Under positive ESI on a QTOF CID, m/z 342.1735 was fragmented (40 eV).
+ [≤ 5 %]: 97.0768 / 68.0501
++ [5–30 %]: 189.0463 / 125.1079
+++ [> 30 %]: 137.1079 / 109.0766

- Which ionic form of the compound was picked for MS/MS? [M+H]+
- Neutral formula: C18H20FN5O
- In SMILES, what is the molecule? CCn1nc(C)c(CNC(=O)c2c[nH]nc2-c2ccccc2F)c1C
- Name: N-[(1-ethyl-3,5-dimethyl-1H-pyrazol-4-yl)methyl]-3-(2-fluorophenyl)-1H-pyrazole-4-carboxamide
